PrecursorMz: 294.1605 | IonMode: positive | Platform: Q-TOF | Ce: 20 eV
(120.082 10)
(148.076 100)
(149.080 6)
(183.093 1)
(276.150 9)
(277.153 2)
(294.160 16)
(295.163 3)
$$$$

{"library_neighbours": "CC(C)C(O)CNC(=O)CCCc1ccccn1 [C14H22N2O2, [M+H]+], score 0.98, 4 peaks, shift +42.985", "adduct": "[M+H]+", "candidate_formulas": "C18H19N3O (+1.4 ppm), C15H20FN3O2 (-2.5 ppm), C16H24NO2P (-4.2 ppm), C12H21F2N3O3 (-6.4 ppm); 16 CHNOPSFCl formulas within 10 ppm", "formula": "C18H19N3O", "rdbe": "11", "smiles": "c1ccnc(CCCC(=O)Nc2c(C)[nH]c3ccccc23)c1"}
